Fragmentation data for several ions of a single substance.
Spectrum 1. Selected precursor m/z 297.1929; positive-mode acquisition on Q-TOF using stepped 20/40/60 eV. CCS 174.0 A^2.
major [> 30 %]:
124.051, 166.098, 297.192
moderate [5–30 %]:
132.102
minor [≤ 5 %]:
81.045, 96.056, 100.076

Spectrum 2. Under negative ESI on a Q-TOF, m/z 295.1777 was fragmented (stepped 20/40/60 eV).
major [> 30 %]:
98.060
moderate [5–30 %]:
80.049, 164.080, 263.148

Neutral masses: 296.1856 from 297.1929 as [M+H]+, 296.1850 from 295.1777 as [M-H]-.
Q: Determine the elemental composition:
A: C14H24N4O3
Q: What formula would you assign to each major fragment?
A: from the [M+H]+ precursor, 166.098 C8H12N3O+; 132.102 C6H14NO2+; 124.051 C5H6N3O+; 100.076 C5H10NO+; 81.045 C4H5N2+
Q: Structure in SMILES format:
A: COCC1COCCN1C(=O)Nc1cn(C)nc1C(C)C
